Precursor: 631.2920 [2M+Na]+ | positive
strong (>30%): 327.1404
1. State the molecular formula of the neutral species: C13H19F3N4O
2. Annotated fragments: 327.1404 C13H19F3N4NaO+
3. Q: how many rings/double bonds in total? 5
4. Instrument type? Bruker timsTOF Pro 2
5. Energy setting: stepped 20/40/60 eV
6. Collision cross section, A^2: 239.2
